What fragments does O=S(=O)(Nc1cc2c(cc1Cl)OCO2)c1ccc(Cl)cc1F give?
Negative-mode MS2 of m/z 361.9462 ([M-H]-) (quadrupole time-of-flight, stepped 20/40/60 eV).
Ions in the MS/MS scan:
361.948;100% = C13H7Cl2FNO4S-
333.952;21% = C12H7Cl2FNO3S-
332.945;9% = C12H6Cl2FNO3S-
313.945;6% = C12H6Cl2NO3S-
249.982;3%
214.006;5%
192.954;19% = C6H3ClFO2S-
186.012;3%
142.007;10% = C6H5ClNO-
140.998;2%
128.992;51% = C6H3ClF-
123.996;3% = C6H3ClN-
108.986;9%
